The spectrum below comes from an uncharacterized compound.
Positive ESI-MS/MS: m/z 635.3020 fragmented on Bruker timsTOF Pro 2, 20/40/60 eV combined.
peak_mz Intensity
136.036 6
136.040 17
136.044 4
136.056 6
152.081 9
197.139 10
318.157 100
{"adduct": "[2M+H]+", "formula": "C15H19N5O3", "smiles": "COc1ncccc1C(=O)N(C)CC1OCCC1c1ncn[nH]1", "name": "2-methoxy-N-methyl-N-{[(2S,3S)-3-(1H-1,2,4-triazol-5-yl)oxolan-2-yl]methyl}pyridine-3-carboxamide"}
